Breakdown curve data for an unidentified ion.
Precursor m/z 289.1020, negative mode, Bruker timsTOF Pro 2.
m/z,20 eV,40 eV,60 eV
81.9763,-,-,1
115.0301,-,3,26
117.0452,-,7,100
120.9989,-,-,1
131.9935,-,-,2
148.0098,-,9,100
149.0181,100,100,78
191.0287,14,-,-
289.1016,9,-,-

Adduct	[M-H]-
Fragments	191.0287 C9H7N2OS-; 149.0181 C7H5N2S-; 148.0098 C7H4N2S-
Formula	C15H18N2O2S
Smiles	O=C(CC1(O)CCCCC1)Nc1ccc2sncc2c1
Name	N-(1,2-benzothiazol-5-yl)-2-(1-hydroxycyclohexyl)acetamide
